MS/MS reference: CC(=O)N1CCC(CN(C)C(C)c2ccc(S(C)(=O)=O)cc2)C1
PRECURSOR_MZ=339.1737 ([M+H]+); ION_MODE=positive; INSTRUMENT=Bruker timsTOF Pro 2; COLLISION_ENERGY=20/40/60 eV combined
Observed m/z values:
77.039 = 0.09
84.081 = 0.26
91.055 = 0.07
93.071 = 0.06
103.055 = 0.09
104.062 = 0.05
115.123 = 0.13
121.066 = 0.40
126.092 = 0.04
139.124 = 0.03
157.134 = 1.00
183.048 = 0.13
339.174 = 0.38
Ion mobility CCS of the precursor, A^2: 169.9
